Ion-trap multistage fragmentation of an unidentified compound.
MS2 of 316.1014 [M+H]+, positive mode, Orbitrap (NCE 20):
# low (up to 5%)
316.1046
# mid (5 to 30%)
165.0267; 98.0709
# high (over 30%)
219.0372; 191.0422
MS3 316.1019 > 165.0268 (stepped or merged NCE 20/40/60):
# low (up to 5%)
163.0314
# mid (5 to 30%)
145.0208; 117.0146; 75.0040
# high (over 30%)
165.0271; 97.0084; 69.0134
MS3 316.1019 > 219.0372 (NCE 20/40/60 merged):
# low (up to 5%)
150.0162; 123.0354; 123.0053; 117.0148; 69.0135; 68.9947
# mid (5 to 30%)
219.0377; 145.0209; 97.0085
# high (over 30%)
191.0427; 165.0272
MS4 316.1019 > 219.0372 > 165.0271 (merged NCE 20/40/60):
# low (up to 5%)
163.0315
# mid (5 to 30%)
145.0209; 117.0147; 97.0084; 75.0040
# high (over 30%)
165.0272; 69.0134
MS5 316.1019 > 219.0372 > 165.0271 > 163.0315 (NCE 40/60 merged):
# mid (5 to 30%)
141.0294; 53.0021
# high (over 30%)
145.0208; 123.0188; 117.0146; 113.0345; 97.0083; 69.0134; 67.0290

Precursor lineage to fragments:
C12H13F3N5O2+ -(C7H9N3O)-> C5H4F3N2O+
C12H13F3N5O2+ -(C4H7N3)-> C8H6F3N2O2+ -(C3H2O)-> C5H4F3N2O+
Formula	C12H12F3N5O2
Smiles	CC(C(=O)Nc1cnn(C)c1)n1nc(C(F)(F)F)ccc1=O
